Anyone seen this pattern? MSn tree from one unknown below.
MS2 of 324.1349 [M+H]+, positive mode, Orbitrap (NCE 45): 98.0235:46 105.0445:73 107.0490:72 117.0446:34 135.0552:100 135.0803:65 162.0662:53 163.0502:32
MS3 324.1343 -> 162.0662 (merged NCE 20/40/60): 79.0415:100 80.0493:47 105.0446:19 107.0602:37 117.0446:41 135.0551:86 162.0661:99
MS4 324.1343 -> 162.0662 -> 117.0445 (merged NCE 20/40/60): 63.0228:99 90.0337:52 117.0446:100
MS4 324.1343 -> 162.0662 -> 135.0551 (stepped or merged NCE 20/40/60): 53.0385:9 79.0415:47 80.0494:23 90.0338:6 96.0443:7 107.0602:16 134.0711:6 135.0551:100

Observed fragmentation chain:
C18H18N3O3+ -(C10H10O2)-> C8H8N3O+ -(CH3NO)-> C7H5N2+
C18H18N3O3+ -(C10H10O2)-> C8H8N3O+ -(CHN)-> C7H7N2O+
What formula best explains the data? C18H17N3O3
Proper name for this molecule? 2-(4-ETHOXYPHENYL)-N-[3-(PYRIDIN-3-YL)-1,2-OXAZOL-5-YL]ACETAMIDE
Q: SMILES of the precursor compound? N(C(=O)Cc1ccc(OCC)cc1)c1cc(-c2cccnc2)no1
